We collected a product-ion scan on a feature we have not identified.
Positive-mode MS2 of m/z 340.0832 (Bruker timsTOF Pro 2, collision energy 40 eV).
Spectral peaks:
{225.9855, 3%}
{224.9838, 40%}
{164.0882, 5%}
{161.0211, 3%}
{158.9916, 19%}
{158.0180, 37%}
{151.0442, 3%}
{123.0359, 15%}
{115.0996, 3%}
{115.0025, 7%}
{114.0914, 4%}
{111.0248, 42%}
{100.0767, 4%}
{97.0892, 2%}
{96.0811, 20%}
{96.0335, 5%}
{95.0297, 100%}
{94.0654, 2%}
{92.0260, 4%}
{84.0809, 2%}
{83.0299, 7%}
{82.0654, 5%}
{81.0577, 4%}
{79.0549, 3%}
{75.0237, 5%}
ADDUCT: [M+H]+
FORMULA: C13H16F3NO4S
SMILES: CC1CN(S(=O)(=O)c2ccccc2OC(F)(F)F)CC1CO
